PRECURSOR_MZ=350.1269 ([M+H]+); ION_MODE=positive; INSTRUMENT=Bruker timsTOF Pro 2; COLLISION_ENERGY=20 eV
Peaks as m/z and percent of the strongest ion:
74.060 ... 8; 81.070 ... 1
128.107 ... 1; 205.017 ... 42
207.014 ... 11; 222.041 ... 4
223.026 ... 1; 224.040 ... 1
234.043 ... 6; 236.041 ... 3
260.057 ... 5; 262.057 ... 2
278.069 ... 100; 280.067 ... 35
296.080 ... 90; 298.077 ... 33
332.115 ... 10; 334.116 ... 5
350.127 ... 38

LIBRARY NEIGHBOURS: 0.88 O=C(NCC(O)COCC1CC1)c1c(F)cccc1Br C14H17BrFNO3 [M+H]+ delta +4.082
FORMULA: C17H20ClN3O3
FRAGMENTS: 332.115 C17H19ClN3O2+, 296.080 C13H15ClN3O3+, 278.069 C13H13ClN3O2+, 205.017 C10H6ClN2O+, 74.060 C3H8NO+
SMILES: O=C(NCC(O)COCC1CC1)c1ccn(-c2cccc(Cl)c2)n1
